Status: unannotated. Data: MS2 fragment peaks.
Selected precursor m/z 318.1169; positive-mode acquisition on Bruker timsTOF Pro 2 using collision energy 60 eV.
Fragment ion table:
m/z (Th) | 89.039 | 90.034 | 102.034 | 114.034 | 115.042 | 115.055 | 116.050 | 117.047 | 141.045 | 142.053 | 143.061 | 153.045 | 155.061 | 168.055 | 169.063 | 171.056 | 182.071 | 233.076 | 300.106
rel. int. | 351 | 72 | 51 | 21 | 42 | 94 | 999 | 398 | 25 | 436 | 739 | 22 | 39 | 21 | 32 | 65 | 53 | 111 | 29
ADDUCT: [M+H]+
FORMULA: C15H13F2N5O
SMILES: O=C(Nc1ccn(CC(F)F)n1)c1cccc(-n2cccn2)c1
